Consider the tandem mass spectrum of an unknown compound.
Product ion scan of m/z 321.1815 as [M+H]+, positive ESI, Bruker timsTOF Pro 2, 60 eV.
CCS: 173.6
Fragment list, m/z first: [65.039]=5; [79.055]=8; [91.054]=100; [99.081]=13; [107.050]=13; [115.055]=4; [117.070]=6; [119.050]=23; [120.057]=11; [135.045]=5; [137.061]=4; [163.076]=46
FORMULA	C17H24N2O4
SMILES	CC(NC(=O)NC(C)C1CCCO1)c1ccc2c(c1)OCCO2
